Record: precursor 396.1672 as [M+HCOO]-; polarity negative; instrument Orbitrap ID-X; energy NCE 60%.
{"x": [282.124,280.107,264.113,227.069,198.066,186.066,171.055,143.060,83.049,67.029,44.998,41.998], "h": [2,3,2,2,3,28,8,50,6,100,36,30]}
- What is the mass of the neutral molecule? 351.1695
- Best-matching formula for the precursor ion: C20H22N5O4-
- Fragmentation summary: 41.998 CNO-
- Ion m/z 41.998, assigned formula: CNO-
- Interpret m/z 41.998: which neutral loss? C19H22N4O3
- Notable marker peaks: 41.998 = cyanate
- Top-ranked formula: C19H21N5O2
- Ring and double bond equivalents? 12
- Key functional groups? amide, alcohol, benzene ring, pyrazole
- Best-matching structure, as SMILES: O=C(NC1CC(Cn2cccn2)CC1O)c1cccc(-c2ccn[nH]2)c1
- Identity: rac-N-[(1R,2R)-2-hydroxy-4-[(1H-pyrazol-1-yl)methyl]cyclopentyl]-3-(1H-pyrazol-3-yl)benzamide
